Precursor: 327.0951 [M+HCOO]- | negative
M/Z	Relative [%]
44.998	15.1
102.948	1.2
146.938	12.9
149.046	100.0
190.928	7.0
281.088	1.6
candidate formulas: C17H12F2N2 (+0.1 ppm), C11H14N4O5 (+1.7 ppm), C13H24Cl2S (-2.4 ppm), C12H10N8O (-3.0 ppm); 15 CHNOPSFCl formulas within 5 ppm
formula: C11H14N4O5
smiles: c1nc2c(=O)n(C)cnc2n1C1OC(CO)C(O)C1O
name: 1-Methylinosine
instrument: Orbitrap ID-X
collision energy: 20% (normalized)
